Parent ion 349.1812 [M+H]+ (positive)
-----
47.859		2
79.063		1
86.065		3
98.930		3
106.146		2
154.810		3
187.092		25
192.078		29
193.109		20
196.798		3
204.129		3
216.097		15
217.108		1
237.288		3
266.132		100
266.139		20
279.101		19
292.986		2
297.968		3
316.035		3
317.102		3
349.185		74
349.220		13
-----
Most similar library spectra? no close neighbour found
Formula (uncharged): C16H24N6OS
Best-matching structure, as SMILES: CCc1nc(CN2CCC(CNC(=O)Nc3cn[nH]c3)CC2)cs1
MS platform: Bruker timsTOF Pro 2
Collision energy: 20 eV
Collision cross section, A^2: 179.1
